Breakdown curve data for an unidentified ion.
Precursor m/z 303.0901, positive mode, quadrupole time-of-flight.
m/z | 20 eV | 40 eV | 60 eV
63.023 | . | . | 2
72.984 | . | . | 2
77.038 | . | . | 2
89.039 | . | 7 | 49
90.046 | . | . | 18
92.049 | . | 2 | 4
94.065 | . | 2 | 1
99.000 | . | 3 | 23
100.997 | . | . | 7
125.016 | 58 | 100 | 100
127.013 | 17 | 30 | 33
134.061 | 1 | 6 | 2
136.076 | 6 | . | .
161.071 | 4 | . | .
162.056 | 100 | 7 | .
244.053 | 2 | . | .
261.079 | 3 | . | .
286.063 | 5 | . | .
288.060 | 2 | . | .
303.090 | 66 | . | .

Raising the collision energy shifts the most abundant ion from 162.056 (C9H8NO2+) to 125.016 (C7H6Cl+).
Adduct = [M+H]+
Formula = C16H15ClN2O2
Smiles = CC(=O)Nc1cccc(C(=O)NCc2cccc(Cl)c2)c1
